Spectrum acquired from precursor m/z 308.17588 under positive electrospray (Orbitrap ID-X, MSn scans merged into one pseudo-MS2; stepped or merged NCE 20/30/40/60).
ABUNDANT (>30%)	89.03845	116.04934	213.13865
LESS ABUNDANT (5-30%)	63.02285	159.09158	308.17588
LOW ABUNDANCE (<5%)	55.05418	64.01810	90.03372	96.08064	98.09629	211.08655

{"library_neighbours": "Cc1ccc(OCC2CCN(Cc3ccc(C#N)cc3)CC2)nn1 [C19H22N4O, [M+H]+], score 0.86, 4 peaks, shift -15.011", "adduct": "[M+H]+", "formula": "C19H21N3O", "precursor_ion": "C19H22N3O+", "fragments": "213.13865 C14H17N2+; 159.09158 C10H11N2+; 116.04934 C8H6N+; 89.03845 C7H5+; 63.02285 C5H3+", "smiles": "N#Cc1ccc(CN2CCCC(COc3ccncc3)C2)cc1"}
